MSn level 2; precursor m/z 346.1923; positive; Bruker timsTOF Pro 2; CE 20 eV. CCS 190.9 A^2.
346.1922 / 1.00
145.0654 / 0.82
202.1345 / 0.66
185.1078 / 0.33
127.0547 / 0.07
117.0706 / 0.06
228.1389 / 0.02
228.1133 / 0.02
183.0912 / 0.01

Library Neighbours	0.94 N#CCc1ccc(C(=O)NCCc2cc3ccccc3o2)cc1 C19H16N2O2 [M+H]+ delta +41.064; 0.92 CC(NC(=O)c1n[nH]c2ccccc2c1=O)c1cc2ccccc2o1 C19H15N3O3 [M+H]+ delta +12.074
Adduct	[M+H]+
Formula	C22H23N3O
Smiles	N#Cc1ccccc1N1CCC(NC(=O)C2CC2c2ccccc2)CC1
